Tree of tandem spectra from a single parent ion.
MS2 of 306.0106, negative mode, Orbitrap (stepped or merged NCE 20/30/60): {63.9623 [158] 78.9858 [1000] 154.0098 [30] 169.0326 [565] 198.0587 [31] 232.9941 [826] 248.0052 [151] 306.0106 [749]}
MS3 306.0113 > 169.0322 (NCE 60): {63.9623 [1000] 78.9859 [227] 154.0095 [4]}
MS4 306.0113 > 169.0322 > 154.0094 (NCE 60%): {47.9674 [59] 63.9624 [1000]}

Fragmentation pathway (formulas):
C10H12NO6S2- -(C2H3NO4S)-> C8H9O2S- -(CH3)-> C7H6O2S-
1. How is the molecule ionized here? [M-H]-
2. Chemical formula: C10H13NO6S2
3. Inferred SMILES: Cc1ccc(S(C)(=O)=O)cc1S(=O)(=O)NCC(=O)O
